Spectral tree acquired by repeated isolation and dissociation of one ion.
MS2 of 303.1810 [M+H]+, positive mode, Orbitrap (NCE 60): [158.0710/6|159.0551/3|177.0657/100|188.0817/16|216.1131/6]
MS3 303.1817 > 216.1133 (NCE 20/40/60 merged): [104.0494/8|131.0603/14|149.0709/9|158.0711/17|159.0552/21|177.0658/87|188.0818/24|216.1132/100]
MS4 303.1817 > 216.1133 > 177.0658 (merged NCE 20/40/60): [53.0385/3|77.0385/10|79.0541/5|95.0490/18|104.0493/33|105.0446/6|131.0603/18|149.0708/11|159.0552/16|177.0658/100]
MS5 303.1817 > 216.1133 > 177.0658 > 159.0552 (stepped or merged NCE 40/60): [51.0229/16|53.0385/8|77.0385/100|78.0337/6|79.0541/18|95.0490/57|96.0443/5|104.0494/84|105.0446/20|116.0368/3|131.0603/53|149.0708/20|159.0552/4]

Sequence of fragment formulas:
C16H23N4O2+ -(C4H9NO)-> C12H14N3O+
Formula	C16H22N4O2
Smiles	Cc1ccn2cc(C(=O)NCCCN3CCOCC3)nc2c1
